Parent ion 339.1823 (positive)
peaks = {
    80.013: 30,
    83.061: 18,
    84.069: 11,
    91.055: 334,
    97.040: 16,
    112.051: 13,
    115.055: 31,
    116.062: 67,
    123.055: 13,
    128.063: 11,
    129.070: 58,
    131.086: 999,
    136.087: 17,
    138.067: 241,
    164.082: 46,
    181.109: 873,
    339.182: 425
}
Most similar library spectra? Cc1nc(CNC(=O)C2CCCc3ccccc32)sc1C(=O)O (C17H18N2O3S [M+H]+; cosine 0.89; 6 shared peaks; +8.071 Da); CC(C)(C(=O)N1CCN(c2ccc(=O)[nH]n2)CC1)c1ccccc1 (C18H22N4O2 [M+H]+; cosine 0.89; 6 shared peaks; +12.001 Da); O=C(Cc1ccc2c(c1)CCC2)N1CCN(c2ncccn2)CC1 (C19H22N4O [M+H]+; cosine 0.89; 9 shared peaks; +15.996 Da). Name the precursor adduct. [M+H]+. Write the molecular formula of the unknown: C19H22N4O2. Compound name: 6-[4-(1,2,3,4-tetrahydronaphthalene-1-carbonyl)piperazin-1-yl]-2,3-dihydropyridazin-3-one. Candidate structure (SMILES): c1ccc2c(c1)C(C(=O)N1CCN(c3ccc(=O)[nH]n3)CC1)CCC2. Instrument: Bruker timsTOF Pro 2. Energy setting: stepped 20/40/60 eV. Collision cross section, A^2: 178.7.
